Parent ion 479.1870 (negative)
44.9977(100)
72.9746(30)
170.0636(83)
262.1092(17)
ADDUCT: [M+HCOO]-
NEUTRAL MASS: 434.1889
CANDIDATE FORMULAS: C14H30Cl2F2N8O (+0.1 ppm), C23H26N6OS (-0.2 ppm), C19H31FN2O6S (+0.3 ppm), C16H32F2N2O7S (-2.4 ppm), C22H31ClN4OS (-4.4 ppm); 90 CHNOPSFCl formulas within 5 ppm
FORMULA: C23H26N6OS
PRECURSOR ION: C24H27N6O3S-
FRAGMENTS: 262.1092 C15H12N5-
SMILES: Cc1ccc(-c2cc3c4nnc(SCC(=O)NC5CCCCC5)n4ccn3n2)cc1C
NAME: N-CYCLOHEXYL-2-{[9-(3,4-DIMETHYLPHENYL)PYRAZOLO[1,5-A][1,2,4]TRIAZOLO[3,4-C]PYRAZIN-3-YL]SULFANYL}ACETAMIDE
INSTRUMENT: Orbitrap ID-X
COLLISION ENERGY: NCE 60%
